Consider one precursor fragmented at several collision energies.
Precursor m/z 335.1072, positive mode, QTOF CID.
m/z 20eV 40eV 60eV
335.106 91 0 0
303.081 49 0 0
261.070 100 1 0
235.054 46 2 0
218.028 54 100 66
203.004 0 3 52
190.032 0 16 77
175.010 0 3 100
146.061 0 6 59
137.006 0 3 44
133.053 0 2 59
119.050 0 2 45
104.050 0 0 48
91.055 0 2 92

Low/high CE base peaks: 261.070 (C13H13N2O2S+) / 175.010 (C9H5NOS+).
Ion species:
[M+H]+
Which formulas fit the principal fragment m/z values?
303.081 C15H15N2O3S+, 261.070 C13H13N2O2S+, 235.054 C11H11N2O2S+, 218.028 C11H8NO2S+, 203.004 C10H5NO2S+, 190.032 C10H8NOS+, 175.010 C9H5NOS+, 91.055 C7H7+
Formula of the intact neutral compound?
C16H18N2O4S
Identify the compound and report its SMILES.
COC(=O)CC(C)NC(=O)c1csc(-c2ccccc2OC)n1
